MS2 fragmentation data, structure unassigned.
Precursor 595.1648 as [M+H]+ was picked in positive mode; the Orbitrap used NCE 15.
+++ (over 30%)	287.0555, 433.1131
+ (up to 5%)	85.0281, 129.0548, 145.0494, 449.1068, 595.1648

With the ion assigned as [M+H]+, the free molecule has mass 595.1648 - 1.0073 = 594.1575.
5 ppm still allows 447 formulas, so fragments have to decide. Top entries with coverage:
C30H20F2N8O4 -0.1 ppm, 100%
C33H32Cl2O6 -0.1 ppm, 100%
C32H32ClO7P +0.2 ppm, 100%
C26H25F3N4O9 +0.3 ppm, 100%
C27H30O15 -1.6 ppm, 100%
Candidate C27H30O15 preferred (-1.6 ppm, RDBE 13); candidates such as C33H32Cl2O6 achieve the same coverage only with more heteroatom kinds.
Assigned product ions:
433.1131 C21H21O10+, loss of an anhydrohexose (C6H10O5)
287.0555 C15H11O6+, loss of C12H20O9
145.0494 C6H9O4+, loss of C21H22O11
Substructure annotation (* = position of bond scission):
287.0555 *Oc1cc(O)c2c(=O)c(O*)c(-c3ccc(O)cc3)oc2c1
145.0494 *C1OC(C)C(O)C(O)C1O
Candidate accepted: CC1OC(Oc2cc(O)c3c(=O)c(OC4OC(CO)C(O)C(O)C4O)c(-c4ccc(O)cc4)oc3c2)C(O)C(O)C1O, C27H30O15.
State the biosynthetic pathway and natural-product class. Shikimates and Phenylpropanoids; Flavonoids
Literature-reported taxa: Vicia faba, Arabidopsis thaliana, Sinocrassula indica, Cleome droserifolia, among others
